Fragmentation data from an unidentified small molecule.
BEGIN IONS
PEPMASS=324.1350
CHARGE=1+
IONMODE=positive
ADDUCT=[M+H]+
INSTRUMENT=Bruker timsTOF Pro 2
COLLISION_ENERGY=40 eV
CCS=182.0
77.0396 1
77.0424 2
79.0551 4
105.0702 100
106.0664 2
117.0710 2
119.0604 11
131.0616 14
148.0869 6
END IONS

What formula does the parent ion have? C18H18N3O3+
Assigned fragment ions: 131.0616 C8H7N2+, 119.0604 C7H7N2+, 105.0702 C8H9+, 79.0551 C6H7+
Ion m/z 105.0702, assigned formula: C8H9+
Which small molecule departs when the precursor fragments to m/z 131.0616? C10H11NO3
MolecularFormula: C18H17N3O3
State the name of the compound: 2-(5-oxo-3-phenyl-4,5-dihydro-1,2,4-oxadiazol-4-yl)-N-(1-phenylethyl)acetamide
Can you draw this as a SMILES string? CC(NC(=O)Cn1c(-c2ccccc2)noc1=O)c1ccccc1
